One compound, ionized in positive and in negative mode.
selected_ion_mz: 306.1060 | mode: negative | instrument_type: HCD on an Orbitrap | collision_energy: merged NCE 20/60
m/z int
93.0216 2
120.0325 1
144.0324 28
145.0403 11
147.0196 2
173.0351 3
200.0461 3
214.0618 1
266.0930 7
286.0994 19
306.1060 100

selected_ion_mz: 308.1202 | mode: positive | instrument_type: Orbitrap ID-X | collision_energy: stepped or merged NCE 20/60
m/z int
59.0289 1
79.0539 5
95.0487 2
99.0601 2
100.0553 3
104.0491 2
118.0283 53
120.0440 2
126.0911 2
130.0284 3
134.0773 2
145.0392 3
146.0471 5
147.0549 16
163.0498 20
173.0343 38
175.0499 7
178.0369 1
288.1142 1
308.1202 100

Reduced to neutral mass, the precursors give 307.1133 from 306.1060 as [M-H]-, 307.1129 from 308.1202 as [M+H]+.
Q: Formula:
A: C15H15F2N3O2
Q: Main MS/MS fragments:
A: from the [M-H]- precursor, 286.0994 C15H13FN3O2-, 266.0930 C15H12N3O2-, 173.0351 C9H5N2O2-, 145.0403 C8H5N2O-, 144.0324 C8H4N2O-
Q: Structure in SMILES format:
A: O=C(c1ccc2c(=O)[nH]cnc2c1)N1CCC(C(F)F)CC1
